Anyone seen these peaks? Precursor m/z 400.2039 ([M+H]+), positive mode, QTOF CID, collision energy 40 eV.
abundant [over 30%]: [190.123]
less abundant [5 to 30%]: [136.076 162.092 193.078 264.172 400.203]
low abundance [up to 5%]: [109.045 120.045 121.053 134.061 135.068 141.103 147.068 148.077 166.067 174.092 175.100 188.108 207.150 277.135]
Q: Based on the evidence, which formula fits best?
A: C22H26FN3O3
Q: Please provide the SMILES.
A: COc1ccccc1N1CCC(NC(=O)CNC(=O)Cc2cccc(F)c2)CC1
